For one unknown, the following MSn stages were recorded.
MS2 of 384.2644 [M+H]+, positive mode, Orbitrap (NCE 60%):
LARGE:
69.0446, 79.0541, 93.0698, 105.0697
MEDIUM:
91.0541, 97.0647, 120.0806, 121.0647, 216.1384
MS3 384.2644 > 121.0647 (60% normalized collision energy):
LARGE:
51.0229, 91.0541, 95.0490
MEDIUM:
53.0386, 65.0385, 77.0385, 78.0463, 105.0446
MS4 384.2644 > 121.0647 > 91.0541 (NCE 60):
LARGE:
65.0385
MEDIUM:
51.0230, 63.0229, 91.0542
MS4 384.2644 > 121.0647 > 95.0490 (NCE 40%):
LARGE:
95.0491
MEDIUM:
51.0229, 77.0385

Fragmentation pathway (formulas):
C23H34N3O2+ -(C15H25N3O)-> C8H9O+ -(CH2O)-> C7H7+
C23H34N3O2+ -(C15H25N3O)-> C8H9O+ -(C2H2)-> C6H7O+
1. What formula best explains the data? C23H33N3O2
2. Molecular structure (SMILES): OC1CC(Cn2cccn2)CC1NCc1ccccc1COC1CCCCC1
